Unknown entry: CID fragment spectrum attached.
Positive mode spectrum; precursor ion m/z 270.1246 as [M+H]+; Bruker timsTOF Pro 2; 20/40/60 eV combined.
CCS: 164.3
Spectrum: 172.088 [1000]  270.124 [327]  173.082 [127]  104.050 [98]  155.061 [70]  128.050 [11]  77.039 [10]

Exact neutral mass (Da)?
269.1164
Formula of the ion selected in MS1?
C15H16N3O2+
Which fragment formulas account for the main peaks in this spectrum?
172.088 C10H10N3+; 155.061 C10H7N2+
The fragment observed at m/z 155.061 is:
C10H7N2+
Neutral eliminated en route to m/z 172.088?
C5H6O2
So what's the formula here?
C15H15N3O2
Anyone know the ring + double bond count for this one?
10
Groups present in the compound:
amide, benzene ring, pyrimidine
2D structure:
n1c(NC(=O)C2CCOC2)ccnc1-c1ccccc1
